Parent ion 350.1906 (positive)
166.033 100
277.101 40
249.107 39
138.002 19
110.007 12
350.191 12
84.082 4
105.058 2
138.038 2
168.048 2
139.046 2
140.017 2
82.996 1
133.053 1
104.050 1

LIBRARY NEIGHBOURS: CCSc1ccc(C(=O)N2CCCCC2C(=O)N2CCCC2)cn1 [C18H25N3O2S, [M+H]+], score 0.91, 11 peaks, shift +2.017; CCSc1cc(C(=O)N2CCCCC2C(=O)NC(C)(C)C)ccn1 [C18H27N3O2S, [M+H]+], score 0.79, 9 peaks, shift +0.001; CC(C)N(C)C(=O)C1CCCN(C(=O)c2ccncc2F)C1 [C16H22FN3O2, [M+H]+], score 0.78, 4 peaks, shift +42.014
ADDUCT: [M+H]+
FORMULA: C18H27N3O2S
GROUPS: amide, thioether, pyridine, piperidine
SMILES: CCSc1ccc(C(=O)N2CCCCC2C(=O)NC(C)(C)C)cn1
INSTRUMENT: Bruker timsTOF Pro 2
COLLISION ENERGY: stepped 20/40/60 eV
CCS: 193.9
